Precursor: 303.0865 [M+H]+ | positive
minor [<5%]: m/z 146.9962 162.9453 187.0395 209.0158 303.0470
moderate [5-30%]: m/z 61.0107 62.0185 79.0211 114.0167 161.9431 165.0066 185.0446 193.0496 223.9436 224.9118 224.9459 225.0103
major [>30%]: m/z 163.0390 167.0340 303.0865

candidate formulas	C16H14O6 (+0.6 ppm), C14H16F2O3S (+1.3 ppm), C11H21Cl2FN2S (+1.9 ppm), C9H20ClN2O5P (-2.0 ppm); 31 CHNOPSFCl formulas within 5 ppm
formula	C16H14O6
fragments	193.0496 C10H9O4+, 167.0340 C8H7O4+, 163.0390 C9H7O3+
class	Flavonoids / O-methylated flavonoids
smiles	c1(C2CC(=O)c3c(O)cc(OC)cc3O2)cc(O)cc(O)c1
name	Blumeatin
instrument	Orbitrap ID-X
collision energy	NCE 20
